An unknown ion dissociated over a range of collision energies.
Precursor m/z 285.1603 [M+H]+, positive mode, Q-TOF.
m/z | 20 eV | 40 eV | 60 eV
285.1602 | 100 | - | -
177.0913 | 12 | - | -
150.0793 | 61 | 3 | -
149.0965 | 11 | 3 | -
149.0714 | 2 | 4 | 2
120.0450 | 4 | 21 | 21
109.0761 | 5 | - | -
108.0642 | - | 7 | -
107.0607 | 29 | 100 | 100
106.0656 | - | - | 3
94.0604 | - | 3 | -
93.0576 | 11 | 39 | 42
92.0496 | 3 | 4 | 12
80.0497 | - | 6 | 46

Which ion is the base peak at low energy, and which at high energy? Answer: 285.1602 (C17H21N2O2+) and 107.0607 (C6H7N2+), respectively.
1. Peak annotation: 177.0913 C11H13O2+; 150.0793 C8H10N2O+; 149.0965 C10H13O+; 120.0450 C7H6NO+; 107.0607 C6H7N2+; 93.0576 C6H7N+; 92.0496 C6H6N+; 80.0497 C5H6N+
2. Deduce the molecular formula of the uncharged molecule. C17H20N2O2
3. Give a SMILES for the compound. C(Oc1c(C)cc(C)cc1C)C(=O)NCc1cccnc1
